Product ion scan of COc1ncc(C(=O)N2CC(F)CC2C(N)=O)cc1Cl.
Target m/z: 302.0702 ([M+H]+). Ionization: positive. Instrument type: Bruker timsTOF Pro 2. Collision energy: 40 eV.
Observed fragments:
Dominant (above 30% of base peak): 170.001 | Intermediate (5-30%): 98.987 114.011 126.984 142.005 142.009 169.996 171.010 | Minor (below 5%): 86.999 128.974 134.025 142.003 172.998 176.085
CCS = 166.4
